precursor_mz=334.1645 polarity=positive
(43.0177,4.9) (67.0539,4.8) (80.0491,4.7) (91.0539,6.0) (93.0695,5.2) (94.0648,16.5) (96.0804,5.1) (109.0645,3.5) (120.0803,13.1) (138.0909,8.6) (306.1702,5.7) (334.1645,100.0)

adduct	[M+H]+
formula	C18H23NO5
class	Alkaloids and derivatives
groups	lactone, alcohol, tertiary amine, pyrrolidine
name	Seneciphylline
smiles	C=C1CC(=CC)C(=O)OC2CCN3CC=C(COC(=O)C1(C)O)C23
main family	Asteraceae
instrument	Orbitrap ID-X
collision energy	stepped or merged NCE 20/45/60
